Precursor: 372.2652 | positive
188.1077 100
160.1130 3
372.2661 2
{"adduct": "[M+H]+", "neutral_mass": "371.2573", "formula": "C22H33N3O2", "precursor_ion": "C22H34N3O2+", "name": "1-[(oxan-4-yl)methyl]-4-[4-(piperidin-1-yl)benzoyl]piperazine", "smiles": "O=C(c1ccc(N2CCCCC2)cc1)N1CCN(CC2CCOCC2)CC1", "instrument": "Bruker timsTOF Pro 2", "collision_energy": "40 eV", "ccs": "202.9"}
